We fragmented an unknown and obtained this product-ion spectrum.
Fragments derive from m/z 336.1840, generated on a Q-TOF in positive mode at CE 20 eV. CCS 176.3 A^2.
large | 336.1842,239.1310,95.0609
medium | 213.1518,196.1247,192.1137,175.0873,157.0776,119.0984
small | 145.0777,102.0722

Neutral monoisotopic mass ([M+H]+): 336.1840 - 1.0073 = 335.1767 Da
Mass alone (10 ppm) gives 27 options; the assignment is C16H22FN5O2, error +2.9 ppm, RDBE 8.
MS2 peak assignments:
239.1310 C11H16FN4O+, loss of C5H7NO
213.1518 C10H18FN4+, loss of C6H5NO2
192.1137 C10H14N3O+, loss of C6H9FN2O
157.0776 C7H10FN2O+, loss of C9H13N3O
95.0609 C5H7N2+, loss of C11H16FN3O2
Name: 3-{[(2S,4S)-4-fluoro-1-[(1-methyl-1H-pyrazol-5-yl)methyl]pyrrolidin-2-yl]methyl}-1-[(furan-3-yl)methyl]urea; Formula: C16H22FN5O2; SMILES: Cn1nccc1CN1CC(F)CC1CNC(=O)NCc1ccoc1
